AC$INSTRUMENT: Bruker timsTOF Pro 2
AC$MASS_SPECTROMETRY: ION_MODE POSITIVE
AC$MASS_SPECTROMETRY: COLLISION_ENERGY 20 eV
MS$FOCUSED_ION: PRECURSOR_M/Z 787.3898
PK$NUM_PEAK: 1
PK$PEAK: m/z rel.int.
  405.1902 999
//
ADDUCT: [2M+Na]+
NEUTRAL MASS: 382.2005
FORMULA: C21H26N4O3
